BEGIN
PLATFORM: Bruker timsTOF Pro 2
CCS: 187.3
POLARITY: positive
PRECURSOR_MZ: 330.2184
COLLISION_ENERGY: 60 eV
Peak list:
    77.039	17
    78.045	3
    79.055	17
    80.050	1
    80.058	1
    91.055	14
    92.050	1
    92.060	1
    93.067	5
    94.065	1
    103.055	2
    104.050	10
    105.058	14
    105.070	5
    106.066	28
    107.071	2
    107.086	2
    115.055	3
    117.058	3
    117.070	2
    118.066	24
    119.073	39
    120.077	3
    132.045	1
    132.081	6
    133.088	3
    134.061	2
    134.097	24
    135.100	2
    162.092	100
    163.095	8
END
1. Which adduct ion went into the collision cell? [M+H]+
2. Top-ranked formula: C19H27N3O2
3. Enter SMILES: CCN(C)c1ccc(C(=O)N2CCC(NC(=O)C3CC3)CC2)cc1
4. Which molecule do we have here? N-(1-{4-[ethyl(methyl)amino]benzoyl}piperidin-4-yl)cyclopropanecarboxamide
